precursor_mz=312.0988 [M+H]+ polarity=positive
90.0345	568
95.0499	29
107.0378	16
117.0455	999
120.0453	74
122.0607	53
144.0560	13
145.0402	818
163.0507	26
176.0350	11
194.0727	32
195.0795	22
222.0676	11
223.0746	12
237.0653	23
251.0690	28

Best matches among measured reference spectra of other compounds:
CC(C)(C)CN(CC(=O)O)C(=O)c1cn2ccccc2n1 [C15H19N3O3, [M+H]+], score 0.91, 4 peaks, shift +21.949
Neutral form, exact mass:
311.0906
Assigned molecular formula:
C16H13N3O4
Any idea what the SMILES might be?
COc1ccc(NC(=O)c2cn3ccccc3n2)c(C(=O)O)c1
Instrument:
Bruker timsTOF Pro 2
Energy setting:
60 eV
Collision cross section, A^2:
171.5
